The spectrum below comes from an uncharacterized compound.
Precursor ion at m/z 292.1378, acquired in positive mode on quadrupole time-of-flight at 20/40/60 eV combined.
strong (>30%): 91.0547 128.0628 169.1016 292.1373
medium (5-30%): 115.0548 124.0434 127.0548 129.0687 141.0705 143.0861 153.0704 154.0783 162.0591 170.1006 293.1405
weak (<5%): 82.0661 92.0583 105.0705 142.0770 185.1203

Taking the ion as [M+H]+, the neutral mass is 292.1378 - 1.0073 = 291.1305 Da.
The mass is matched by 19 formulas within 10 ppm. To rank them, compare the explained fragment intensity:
C16H21NO2S +4.2 ppm, 87%
C14H15F2N5 +3.3 ppm, 85%
C9H18FN7OS +9.5 ppm, 81%
Fragment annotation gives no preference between C16H21NO2S and C14H15F2N5; C16H21NO2S is the formula (+4.2 ppm, RDBE 7).
Given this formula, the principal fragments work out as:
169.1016 C13H13+, loss of C3H9NO2S
162.0591 C6H12NO2S+, loss of C10H10
154.0783 C12H10+, loss of C4H12NO2S
143.0861 C11H11+, loss of C5H11NO2S
141.0705 C11H9+, loss of C5H13NO2S
128.0628 C10H8+, loss of C6H14NO2S
91.0547 C7H7+, loss of C9H15NO2S
The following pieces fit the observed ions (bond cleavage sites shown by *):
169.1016 *C1C=C(c2ccccc2)CC(*)CC1
These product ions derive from c1cccc(C2=CC3CCC(C2)N3CCS(C)(=O)=O)c1, molecular formula C16H21NO2S.
